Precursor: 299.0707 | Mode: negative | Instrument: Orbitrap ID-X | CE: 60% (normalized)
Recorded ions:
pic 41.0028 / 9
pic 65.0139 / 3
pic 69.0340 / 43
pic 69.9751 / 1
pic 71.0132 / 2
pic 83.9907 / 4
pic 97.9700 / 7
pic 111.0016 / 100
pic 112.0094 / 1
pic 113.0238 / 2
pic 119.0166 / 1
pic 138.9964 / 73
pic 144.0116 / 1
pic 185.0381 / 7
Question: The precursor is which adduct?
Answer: [M-H]-
Question: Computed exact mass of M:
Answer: 300.0780
Question: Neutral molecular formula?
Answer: C12H16N2O5S
Question: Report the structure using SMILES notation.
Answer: CCOC(=O)c1sc(NC(=O)CCCC(=O)O)nc1C
